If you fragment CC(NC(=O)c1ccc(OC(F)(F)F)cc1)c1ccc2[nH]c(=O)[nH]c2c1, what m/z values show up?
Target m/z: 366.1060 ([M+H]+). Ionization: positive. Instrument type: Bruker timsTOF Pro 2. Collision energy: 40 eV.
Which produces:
intense | 161.071
moderate | 133.076 162.070 189.017 366.109
faint | 119.074 143.058
